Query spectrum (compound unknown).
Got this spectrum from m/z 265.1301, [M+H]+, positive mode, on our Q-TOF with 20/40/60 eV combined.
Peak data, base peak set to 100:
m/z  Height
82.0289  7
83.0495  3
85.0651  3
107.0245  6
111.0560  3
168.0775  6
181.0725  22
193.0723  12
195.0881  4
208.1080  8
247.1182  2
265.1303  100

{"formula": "C12H16N4O3", "smiles": "Cn1c(NCC2CCOC2)c(C#N)c(=O)n(C)c1=O"}
